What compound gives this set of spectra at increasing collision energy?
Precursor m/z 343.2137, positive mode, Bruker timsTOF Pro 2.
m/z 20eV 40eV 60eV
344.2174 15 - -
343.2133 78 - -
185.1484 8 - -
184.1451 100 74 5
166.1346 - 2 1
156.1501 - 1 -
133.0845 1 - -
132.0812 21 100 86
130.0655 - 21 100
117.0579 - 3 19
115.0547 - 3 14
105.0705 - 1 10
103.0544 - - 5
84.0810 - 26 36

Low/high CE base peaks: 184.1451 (C9H18N3O+) / 130.0655 (C9H8N+).
What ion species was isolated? [M+H]+
Which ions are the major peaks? 184.1451 C9H18N3O+, 132.0812 C9H10N+, 130.0655 C9H8N+, 117.0579 C8H7N+, 115.0547 C9H7+, 84.0810 C5H10N+
Deduce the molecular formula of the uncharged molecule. C19H26N4O2
Report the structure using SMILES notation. C(=O)(C1Cc2ccccc2CN1)N1CCCC(N2CCNCC2=O)C1
